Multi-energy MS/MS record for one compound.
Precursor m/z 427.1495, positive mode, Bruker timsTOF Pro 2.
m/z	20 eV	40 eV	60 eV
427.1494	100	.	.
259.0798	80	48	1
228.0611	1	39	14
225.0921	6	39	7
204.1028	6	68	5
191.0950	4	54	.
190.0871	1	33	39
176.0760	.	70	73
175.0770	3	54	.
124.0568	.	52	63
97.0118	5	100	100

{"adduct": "[M+H]+", "formula": "C23H23FN2O3S", "smiles": "COc1cc2c(cc1OC)C(c1cccs1)N(CC(=O)Nc1ccccc1F)CC2"}
